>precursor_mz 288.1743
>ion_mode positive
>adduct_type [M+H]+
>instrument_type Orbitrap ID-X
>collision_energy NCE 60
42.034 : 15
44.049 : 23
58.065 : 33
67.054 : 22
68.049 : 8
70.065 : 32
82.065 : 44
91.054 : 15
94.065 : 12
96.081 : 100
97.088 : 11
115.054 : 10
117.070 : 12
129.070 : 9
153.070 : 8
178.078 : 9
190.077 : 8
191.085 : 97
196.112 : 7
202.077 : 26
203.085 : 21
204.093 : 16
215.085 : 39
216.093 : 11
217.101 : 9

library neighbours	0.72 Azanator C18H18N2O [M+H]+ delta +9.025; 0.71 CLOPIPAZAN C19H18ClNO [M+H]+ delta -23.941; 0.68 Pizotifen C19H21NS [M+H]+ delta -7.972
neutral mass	287.1674
formula	C21H21N
precursor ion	C21H22N+
fragments	215.085 C17H11+, 202.077 C16H10+, 191.085 C15H11+, 96.081 C6H10N+, 82.065 C5H8N+, 70.065 C4H8N+, 58.065 C3H8N+, 44.049 C2H6N+
class	Benzenoids > Dibenzocycloheptenes
groups	tertiary amine, benzene ring
smiles	CN1CCC(=C2c3ccccc3C=Cc3ccccc32)CC1
name	Cyproheptadine
